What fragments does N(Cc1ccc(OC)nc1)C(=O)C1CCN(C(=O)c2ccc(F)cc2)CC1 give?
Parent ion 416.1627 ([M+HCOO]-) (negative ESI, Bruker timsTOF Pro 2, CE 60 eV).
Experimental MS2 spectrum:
strong (>30%): 95.031 [C6H4F-] 138.038 [C7H5FNO-]
medium (5-30%): 206.097
weak (<5%): 121.040 [C6H5N2O-] 148.028 [C7H4N2O2-] 148.064 [C8H8N2O-] 158.060 [C10H8NO-] 206.102
